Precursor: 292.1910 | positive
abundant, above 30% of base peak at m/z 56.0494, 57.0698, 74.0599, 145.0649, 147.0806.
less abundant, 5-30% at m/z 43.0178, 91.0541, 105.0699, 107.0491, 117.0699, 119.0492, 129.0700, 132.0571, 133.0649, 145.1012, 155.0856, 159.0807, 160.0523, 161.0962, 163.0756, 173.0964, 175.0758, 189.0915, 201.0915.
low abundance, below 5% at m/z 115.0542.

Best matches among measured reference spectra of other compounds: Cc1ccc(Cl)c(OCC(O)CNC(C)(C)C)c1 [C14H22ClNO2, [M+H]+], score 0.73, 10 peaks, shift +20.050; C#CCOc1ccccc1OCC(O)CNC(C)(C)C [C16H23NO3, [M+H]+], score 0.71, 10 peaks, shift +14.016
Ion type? [M+H]+
State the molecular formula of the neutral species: C17H25NO3
MS2 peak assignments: 147.0806 C10H11O+, 145.0649 C10H9O+, 117.0699 C9H9+, 107.0491 C7H7O+, 91.0541 C7H7+, 74.0599 C3H8NO+, 57.0698 C4H9+, 56.0494 C3H6N+
What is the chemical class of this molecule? Tetralins
Which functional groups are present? ketone; alcohol; secondary amine; benzene ring
So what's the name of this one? Levobunolol
Resolved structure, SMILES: CC(C)(C)NCC(O)COc1cccc2c1CCCC2=O
Instrument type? Orbitrap ID-X
Which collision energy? NCE 60
